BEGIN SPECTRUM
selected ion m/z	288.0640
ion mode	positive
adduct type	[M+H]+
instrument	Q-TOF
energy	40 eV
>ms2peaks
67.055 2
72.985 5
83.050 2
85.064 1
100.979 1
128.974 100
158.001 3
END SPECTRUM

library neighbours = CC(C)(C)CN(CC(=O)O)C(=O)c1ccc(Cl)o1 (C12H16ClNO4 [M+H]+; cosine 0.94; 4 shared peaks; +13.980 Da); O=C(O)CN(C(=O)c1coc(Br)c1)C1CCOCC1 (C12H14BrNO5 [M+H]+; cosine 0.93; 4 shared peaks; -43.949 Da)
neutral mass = 287.0561
formula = C12H14ClNO5
fragments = 158.001 C6H5ClNO2+; 128.974 C5H2ClO2+; 72.985 C3H2Cl+
groups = carboxylic acid, amide, furan, aryl chloride
smiles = c1cc(C(=O)N(CC(=O)O)C2CCOCC2)oc1Cl
